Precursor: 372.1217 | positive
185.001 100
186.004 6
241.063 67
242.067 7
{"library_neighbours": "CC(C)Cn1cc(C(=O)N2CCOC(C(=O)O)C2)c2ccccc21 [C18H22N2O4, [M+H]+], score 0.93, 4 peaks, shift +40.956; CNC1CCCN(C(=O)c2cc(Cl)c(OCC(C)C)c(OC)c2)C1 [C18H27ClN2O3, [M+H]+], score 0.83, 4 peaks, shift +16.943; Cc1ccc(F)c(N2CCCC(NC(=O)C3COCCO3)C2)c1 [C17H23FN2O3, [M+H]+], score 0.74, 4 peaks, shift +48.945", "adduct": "[M+H]+", "candidate_formulas": "C17H22ClNO6 (+2.3 ppm), C17H23FNO3PS (+6.5 ppm), C17H19F2NO6 (-9.8 ppm); 108 CHNOPSFCl formulas within 10 ppm", "formula": "C17H22ClNO6", "groups": "carboxylic acid; amide; methoxy; benzene ring; morpholine; aryl chloride", "smiles": "COc1cc(C(=O)N2CCOCC2C(=O)O)cc(Cl)c1OCC(C)C", "name": "4-[3-chloro-5-methoxy-4-(2-methylpropoxy)benzoyl]morpholine-3-carboxylic acid", "instrument": "Bruker timsTOF Pro 2", "collision_energy": "20 eV", "ccs": "190.6"}
